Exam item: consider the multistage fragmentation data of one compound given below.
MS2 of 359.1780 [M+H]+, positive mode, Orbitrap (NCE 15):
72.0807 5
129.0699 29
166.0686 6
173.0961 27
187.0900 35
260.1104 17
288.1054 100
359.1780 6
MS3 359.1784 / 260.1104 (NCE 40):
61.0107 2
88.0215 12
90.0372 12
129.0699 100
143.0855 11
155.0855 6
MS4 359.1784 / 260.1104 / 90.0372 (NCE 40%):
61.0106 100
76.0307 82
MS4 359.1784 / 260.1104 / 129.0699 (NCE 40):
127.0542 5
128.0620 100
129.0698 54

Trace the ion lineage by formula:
C20H27N2O2S+, minus C5H9NO gives C15H18NOS+, minus C12H10O gives C3H8NS+
C20H27N2O2S+, minus C5H9NO gives C15H18NOS+, minus C5H9NOS gives C10H9+
Anyone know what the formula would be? C20H26N2O2S. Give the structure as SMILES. O=C(C1CSCN1C(=O)CC1CCc2ccccc2C1)N1CCCC1.
